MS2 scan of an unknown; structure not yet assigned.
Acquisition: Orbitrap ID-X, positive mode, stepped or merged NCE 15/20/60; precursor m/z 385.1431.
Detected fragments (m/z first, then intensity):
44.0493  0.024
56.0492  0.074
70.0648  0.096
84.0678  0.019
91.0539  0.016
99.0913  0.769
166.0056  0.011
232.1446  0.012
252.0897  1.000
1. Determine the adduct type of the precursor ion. [M+H]+
2. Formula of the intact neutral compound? C20H21ClN4O2
3. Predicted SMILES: O=C(NCc1ccccc1)N1CCN(Cc2nc3cc(Cl)ccc3o2)CC1
